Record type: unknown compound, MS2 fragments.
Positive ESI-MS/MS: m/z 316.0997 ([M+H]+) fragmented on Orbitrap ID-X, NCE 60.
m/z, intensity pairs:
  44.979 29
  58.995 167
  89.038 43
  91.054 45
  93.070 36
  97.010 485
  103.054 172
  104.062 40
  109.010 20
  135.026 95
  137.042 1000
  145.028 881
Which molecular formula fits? C17H17NO3S. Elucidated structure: CC(O)(CNC(=O)c1cc2ccccc2o1)Cc1ccsc1.
